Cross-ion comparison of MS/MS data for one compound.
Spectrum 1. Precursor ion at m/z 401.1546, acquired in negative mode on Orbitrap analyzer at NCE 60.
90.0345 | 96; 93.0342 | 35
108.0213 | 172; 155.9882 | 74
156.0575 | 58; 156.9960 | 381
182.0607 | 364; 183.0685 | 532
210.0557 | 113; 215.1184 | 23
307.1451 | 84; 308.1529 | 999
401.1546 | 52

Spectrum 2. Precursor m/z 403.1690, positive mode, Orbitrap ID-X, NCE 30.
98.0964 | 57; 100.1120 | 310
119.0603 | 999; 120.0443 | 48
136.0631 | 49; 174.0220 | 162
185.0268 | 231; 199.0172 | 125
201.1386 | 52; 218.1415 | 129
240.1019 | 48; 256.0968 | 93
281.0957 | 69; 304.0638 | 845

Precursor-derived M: 402.1619 from 401.1546 as [M-H]-, 402.1617 from 403.1690 as [M+H]+.
formula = C21H26N2O4S
fragments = from the [M+H]+ precursor, 304.0638 C15H14NO4S+; 185.0268 C8H9O3S+; 174.0220 C6H8NO3S+; 119.0603 C7H7N2+; 100.1120 C6H14N+
smiles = CCOc1ccc(S(=O)(=O)Nc2ccccc2C(=O)NC2CCCCC2)cc1
